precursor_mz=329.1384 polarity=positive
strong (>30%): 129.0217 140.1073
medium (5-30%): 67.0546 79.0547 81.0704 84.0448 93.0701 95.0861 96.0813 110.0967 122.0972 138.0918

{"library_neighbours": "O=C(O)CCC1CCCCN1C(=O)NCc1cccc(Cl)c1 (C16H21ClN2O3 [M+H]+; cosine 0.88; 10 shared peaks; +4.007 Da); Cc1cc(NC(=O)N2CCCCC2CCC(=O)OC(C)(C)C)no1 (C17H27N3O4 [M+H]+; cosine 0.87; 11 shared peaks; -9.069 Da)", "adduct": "[M+H]+", "candidate_formulas": "C14H21ClN4O3 (+2.8 ppm), C12H25O8P (+7.4 ppm), C8H19F2N8O2P (-7.7 ppm); 56 CHNOPSFCl formulas within 10 ppm", "formula": "C14H21ClN4O3", "fragments": "140.1073 C8H14NO+, 138.0918 C8H12NO+, 129.0217 C5H6ClN2+, 95.0861 C7H11+, 81.0704 C6H9+", "smiles": "O=C(O)CCC1CCCCN1C(=O)NCc1nn(C)cc1Cl", "instrument": "Bruker timsTOF Pro 2", "collision_energy": "60 eV", "ccs": "175.4"}
